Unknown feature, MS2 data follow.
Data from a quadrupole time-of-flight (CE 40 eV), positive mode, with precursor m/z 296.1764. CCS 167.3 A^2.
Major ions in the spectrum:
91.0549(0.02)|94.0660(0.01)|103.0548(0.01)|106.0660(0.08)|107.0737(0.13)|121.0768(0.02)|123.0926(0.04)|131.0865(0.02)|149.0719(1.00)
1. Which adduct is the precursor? [M+H]+
2. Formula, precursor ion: C18H22N3O+
3. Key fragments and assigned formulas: 149.0719 C8H9N2O+, 123.0926 C7H11N2+, 107.0737 C7H9N+, 106.0660 C7H8N+
4. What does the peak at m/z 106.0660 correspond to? C7H8N+
5. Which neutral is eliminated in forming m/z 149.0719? C10H13N
6. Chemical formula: C18H21N3O
7. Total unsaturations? 10
8. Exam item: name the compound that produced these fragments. 1-[(6-methylpyridin-3-yl)methyl]-3-[(1-phenylcyclopropyl)methyl]urea
9. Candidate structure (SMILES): Cc1ccc(CNC(=O)NCC2(c3ccccc3)CC2)cn1
